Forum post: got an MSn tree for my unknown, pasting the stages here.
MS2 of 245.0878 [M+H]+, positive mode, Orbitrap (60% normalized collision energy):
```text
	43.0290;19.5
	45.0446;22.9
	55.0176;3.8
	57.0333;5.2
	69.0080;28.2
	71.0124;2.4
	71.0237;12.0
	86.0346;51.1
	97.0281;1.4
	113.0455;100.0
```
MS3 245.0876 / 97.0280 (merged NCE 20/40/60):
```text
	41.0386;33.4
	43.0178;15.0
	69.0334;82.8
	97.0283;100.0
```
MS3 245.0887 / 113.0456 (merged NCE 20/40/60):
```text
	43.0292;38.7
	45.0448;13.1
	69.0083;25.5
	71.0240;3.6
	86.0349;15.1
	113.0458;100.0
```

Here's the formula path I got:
C8H13N4O5+, minus C3H8N4O3 gives C5H5O2+
C8H13N4O5+, minus C5H8O4 gives C3H5N4O+
FORMULA: C8H12N4O5
NAME: 5-azacytidine
SMILES: Nc1ncn(C2OC(CO)C(O)C2O)c(=O)n1
REPORTED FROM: Streptomyces sparsogenes
